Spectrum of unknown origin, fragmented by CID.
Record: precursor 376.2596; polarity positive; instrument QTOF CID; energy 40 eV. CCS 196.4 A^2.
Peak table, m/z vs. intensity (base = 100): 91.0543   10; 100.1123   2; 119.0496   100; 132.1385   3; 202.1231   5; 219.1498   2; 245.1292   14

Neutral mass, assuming [M+H]+: 376.2596 - 1.0073 = 375.2523 Da.
Tolerance 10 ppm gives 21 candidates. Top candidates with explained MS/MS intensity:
C21H33N3O3 +0.4 ppm, 100%
C19H30FN7 -6.3 ppm, 89%
C17H29N9O +7.5 ppm, 100%
C22H31F2N3 +9.9 ppm, 82%
Tie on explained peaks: C21H33N3O3 vs C17H29N9O. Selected C21H33N3O3 at +0.4 ppm, RDBE 7.
Annotated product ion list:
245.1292 C14H17N2O2+, loss of C7H17NO
202.1231 C13H16NO+, loss of C8H18N2O2
119.0496 C8H7O+, loss of C13H27N3O2
91.0543 C7H7+, loss of C14H27N3O3
Fragments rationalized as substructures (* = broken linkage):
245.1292 *C(=O)NC1CCN(C(=O)c2ccc(C)cc2)CC1
202.1231 *C1CCN(C(=O)c2ccc(C)cc2)CC1
119.0496 *C(=O)c1ccc(C)cc1
91.0543 *c1ccc(C)cc1
Candidate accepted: C(C)(C)(C)C(CNC(=O)NC1CCN(C(=O)c2ccc(C)cc2)CC1)OC, C21H33N3O3.
